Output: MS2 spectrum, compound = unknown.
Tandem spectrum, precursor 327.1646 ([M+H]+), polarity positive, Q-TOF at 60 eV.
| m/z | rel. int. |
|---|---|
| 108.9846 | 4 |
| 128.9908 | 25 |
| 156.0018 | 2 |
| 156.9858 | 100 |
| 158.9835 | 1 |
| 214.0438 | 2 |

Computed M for [M+H]+: 327.1646 - 1.0073 = 326.1573
formula_candidates=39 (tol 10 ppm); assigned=C17H24ClFN2O; error=+3.7 ppm; rdbe=6
How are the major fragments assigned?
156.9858 C7H3ClFO+, loss of C10H22N2
128.9908 C6H3ClF+, loss of C11H22N2O
Bond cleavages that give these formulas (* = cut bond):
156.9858 *C(=O)c1ccc(Cl)cc1F
128.9908 *c1ccc(Cl)cc1F
Identified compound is 4-chloro-N-[1-(3,5-dimethylpiperidin-1-yl)propan-2-yl]-2-fluorobenzamide; C17H24ClFN2O; CC1CC(C)CN(CC(C)NC(=O)c2ccc(Cl)cc2F)C1
Can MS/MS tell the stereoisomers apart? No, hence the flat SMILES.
